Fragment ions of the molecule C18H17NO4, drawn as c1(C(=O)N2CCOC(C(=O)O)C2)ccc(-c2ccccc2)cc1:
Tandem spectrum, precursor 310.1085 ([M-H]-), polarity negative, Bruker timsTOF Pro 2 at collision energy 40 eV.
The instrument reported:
# + (up to 5%)
126.0462
# ++ (5 to 30%)
240.1004
# +++ (over 30%)
153.0714 / 197.0604
CCS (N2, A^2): 191.9
